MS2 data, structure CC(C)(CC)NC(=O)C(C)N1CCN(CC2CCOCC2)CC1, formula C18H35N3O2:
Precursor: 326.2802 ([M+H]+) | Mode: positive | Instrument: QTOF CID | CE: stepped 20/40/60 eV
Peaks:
+++ (above 30% of base peak)	326.281	211.181
++ (5-30%)	112.100	182.142	97.077	97.066	84.081	99.081	256.203
+ (below 5%)	111.092	154.123	67.055
Ion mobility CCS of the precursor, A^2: 182.6
